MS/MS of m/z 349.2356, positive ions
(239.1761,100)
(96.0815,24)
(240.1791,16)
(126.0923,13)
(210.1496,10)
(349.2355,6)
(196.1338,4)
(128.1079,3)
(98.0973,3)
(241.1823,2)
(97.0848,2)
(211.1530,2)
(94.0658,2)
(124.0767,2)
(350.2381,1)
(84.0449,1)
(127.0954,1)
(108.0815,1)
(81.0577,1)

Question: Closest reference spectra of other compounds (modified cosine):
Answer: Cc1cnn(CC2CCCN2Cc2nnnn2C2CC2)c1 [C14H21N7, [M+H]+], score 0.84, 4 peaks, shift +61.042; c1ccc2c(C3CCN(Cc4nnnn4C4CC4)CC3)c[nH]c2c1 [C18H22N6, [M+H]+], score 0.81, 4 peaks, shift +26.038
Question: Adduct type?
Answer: [M+H]+
Question: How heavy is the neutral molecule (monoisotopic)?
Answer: 348.2274
Question: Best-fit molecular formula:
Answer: C17H28N6O2
Question: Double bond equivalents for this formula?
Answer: 7
Question: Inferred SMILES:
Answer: CC1CN(C(=O)C2CCN(Cc3nnnn3C3CC3)CC2)CC(C)O1
Question: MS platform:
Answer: Bruker timsTOF Pro 2
Question: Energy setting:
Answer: 20/40/60 eV combined
Question: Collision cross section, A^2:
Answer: 190.9
